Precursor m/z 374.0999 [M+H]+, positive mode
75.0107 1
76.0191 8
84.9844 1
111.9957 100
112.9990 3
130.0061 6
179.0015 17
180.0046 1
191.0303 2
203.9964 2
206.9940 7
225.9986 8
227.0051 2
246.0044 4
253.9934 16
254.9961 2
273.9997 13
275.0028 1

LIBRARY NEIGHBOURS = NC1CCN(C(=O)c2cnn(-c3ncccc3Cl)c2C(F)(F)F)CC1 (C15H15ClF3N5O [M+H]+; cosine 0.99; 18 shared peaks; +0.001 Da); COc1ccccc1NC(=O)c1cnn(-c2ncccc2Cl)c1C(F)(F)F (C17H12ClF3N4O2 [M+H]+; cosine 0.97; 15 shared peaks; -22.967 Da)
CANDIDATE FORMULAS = C11H16F4N5O3P (-0.2 ppm), C15H15ClF3N5O (+2.4 ppm), C14H16F5NO5 (-6.0 ppm), C10H22Cl2N7O2P (-6.3 ppm); 126 CHNOPSFCl formulas within 10 ppm
FORMULA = C15H15ClF3N5O
GROUPS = amide; secondary amine; pyridine; pyrazole; trifluoromethyl; aryl chloride
SMILES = O=C(c1cnn(-c2ncccc2Cl)c1C(F)(F)F)N1CCCNCC1
NAME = 1-[1-(3-chloropyridin-2-yl)-5-(trifluoromethyl)-1H-pyrazole-4-carbonyl]-1,4-diazepane
INSTRUMENT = Bruker timsTOF Pro 2
COLLISION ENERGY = 60 eV
CCS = 180.5
